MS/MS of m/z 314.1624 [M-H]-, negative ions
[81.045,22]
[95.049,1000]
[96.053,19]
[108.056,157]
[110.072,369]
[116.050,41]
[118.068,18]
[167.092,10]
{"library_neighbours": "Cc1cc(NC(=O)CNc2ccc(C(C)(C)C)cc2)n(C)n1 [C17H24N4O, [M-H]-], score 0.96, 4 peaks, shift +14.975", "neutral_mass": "315.1695", "formula": "C16H21N5O2", "precursor_ion": "C16H20N5O2-", "fragments": "116.050 C8H6N-, 110.072 C5H8N3-, 108.056 C5H6N3-", "groups": "amide; aniline nitrogen; benzene ring; pyrazole", "smiles": "CNC(=O)c1cccc(NCC(=O)Nc2cc(C)nn2C)c1C", "name": "3-({[(1,3-dimethyl-1H-pyrazol-5-yl)carbamoyl]methyl}amino)-N,2-dimethylbenzamide", "instrument": "Bruker timsTOF Pro 2", "collision_energy": "60 eV", "ccs": "186.9"}
